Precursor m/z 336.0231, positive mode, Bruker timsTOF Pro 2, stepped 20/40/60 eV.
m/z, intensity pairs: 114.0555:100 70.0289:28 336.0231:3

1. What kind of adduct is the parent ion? [M+H]+
2. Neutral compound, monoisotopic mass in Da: 335.0157
3. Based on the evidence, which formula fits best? C15H14BrNO3
4. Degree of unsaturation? 9
5. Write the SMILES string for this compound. O1CCN(C(=O)Oc2ccc3cc(Br)ccc3c2)CC1
6. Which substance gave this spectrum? 6-bromonaphthalen-2-yl morpholine-4-carboxylate
